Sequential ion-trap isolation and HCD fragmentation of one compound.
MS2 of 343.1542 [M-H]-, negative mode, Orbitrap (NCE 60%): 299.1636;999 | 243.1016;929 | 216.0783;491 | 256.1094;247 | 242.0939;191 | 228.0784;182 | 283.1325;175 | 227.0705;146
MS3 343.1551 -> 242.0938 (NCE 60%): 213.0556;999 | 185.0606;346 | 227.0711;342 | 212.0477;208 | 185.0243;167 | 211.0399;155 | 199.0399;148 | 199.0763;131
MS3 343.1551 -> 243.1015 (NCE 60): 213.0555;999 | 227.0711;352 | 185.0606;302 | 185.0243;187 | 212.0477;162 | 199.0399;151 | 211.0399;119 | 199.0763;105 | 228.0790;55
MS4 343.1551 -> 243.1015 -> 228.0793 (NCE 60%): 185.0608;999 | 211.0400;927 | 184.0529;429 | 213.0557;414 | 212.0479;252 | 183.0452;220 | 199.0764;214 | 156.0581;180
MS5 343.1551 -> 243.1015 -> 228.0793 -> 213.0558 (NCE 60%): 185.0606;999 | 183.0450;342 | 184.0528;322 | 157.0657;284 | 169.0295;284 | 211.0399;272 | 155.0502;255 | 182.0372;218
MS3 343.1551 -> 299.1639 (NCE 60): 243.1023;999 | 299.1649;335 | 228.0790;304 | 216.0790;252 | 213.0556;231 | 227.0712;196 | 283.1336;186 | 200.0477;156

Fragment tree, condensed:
C20H23O5- -(C5H9O2)-> C15H14O3-
C20H23O5- -(C5H8O2)-> C15H15O3- -(CH3)-> C14H12O3- -(CH3)-> C13H9O3-
C20H23O5- -(CO2)-> C19H23O3-
Question: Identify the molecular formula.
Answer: C20H24O5
Question: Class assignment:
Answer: Terpene lactones
Question: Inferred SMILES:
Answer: C1(=O)OC2C(=O)c3cc(C(C)C)c(O)c(O)c3C13CCCC(C)(C)C23
Question: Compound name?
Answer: Galdosol
Question: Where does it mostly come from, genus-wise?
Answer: Salvia
